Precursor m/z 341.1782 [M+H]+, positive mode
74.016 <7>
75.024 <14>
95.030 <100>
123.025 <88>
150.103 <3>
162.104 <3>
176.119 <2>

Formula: C19H21FN4O
Smiles: O=C(c1ccc(F)cc1)N1CCN(c2ncc3c(n2)CCCC3)CC1
Instrument: Bruker timsTOF Pro 2
Collision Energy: 60 eV
Ccs: 178.7
